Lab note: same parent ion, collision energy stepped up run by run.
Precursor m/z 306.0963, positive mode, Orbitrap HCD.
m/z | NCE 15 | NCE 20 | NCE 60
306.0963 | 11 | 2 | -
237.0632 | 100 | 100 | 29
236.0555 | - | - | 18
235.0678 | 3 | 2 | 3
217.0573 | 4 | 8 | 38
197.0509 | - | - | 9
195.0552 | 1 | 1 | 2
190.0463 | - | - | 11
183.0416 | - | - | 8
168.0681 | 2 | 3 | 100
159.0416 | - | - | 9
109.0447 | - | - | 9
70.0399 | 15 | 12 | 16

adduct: [M+H]+
fragments: 237.0632 C12H8F3N2+, 236.0555 C12H7F3N2+, 217.0573 C12H7F2N2+, 190.0463 C11H6F2N+, 70.0399 C2H4N3+
formula: C14H10F3N5
smiles: FC(F)(F)c1cccc(-n2cccc2C=Nn2cnnc2)c1
